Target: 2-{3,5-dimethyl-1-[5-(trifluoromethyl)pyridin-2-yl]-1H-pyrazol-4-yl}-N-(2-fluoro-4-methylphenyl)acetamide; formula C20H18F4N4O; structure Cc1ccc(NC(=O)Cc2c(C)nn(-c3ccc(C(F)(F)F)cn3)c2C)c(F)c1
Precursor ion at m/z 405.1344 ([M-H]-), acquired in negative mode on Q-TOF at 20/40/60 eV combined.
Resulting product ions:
W (up to 5%): m/z 344.102, 280.070, 239.063, 234.083, 211.048, 198.039, 132.048, 132.044
M (5 to 30%): m/z 385.128
S (over 30%): m/z 405.135, 254.093, 213.064
CCS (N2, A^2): 201.3
